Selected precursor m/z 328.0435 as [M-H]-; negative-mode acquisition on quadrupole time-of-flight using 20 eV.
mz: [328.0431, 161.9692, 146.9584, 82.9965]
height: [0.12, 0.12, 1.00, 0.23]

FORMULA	C12H15N3O4S2
PRECURSOR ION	C12H14N3O4S2-
SMILES	Cc1nn(C)c(C)c1C(NS(=O)(=O)c1cccs1)C(=O)O
